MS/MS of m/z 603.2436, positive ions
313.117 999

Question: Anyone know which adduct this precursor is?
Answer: [2M+Na]+
Question: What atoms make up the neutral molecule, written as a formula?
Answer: C15H18N2O4
Question: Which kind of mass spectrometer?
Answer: Bruker timsTOF Pro 2
Question: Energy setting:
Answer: 40 eV
Question: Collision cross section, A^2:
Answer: 236.5
